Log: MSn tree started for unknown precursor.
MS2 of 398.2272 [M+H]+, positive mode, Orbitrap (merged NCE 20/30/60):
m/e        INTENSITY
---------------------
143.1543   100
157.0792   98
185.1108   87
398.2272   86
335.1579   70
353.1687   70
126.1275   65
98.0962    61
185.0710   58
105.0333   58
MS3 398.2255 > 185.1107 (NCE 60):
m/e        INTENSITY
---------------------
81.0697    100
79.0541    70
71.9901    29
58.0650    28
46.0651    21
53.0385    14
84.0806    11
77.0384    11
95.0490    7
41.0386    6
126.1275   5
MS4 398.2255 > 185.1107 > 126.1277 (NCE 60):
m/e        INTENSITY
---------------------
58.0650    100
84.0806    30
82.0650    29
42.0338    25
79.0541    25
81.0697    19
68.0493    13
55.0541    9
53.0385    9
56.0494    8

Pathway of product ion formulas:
C23H32N3OS+ -(C14H15NO)-> C9H17N2S+ -(CHNS)-> C8H16N+
FORMULA	C23H31N3OS
SMILES	c1(C(NC(=S)NC2CCCCC2N(C)C)C(O)c2ccccc2)ccccc1
